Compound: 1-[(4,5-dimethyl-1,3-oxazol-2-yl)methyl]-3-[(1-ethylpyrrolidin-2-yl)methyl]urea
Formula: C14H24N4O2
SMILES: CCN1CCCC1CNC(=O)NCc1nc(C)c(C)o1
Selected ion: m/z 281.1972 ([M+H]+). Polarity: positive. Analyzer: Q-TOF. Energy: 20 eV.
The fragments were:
m/z	110.0601	112.1124	127.0871	129.1390	153.0661	155.1184	281.1974
Rel. Int.	3	14	3	31	5	100	48
